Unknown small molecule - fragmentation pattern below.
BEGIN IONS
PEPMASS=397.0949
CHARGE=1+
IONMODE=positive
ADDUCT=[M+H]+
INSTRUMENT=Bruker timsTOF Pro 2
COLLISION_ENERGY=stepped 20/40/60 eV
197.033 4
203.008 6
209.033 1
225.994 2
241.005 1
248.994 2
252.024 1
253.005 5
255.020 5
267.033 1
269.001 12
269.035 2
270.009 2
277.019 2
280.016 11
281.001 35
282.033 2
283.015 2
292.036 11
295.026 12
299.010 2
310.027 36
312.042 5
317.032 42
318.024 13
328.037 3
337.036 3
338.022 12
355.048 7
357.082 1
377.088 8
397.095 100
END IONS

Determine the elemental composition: C17H15F3N4O2S
Functional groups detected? amide; benzene ring; pyrimidine; trifluoromethyl
Best-matching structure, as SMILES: C(F)(F)(F)c1cccc(-c2nsc3c(=O)[nH]c(CC(=O)NC(C)C)nc23)c1
Known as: 2-{7-oxo-3-[3-(trifluoromethyl)phenyl]-6H,7H-[1,2]thiazolo[4,5-d]pyrimidin-5-yl}-N-(propan-2-yl)acetamide
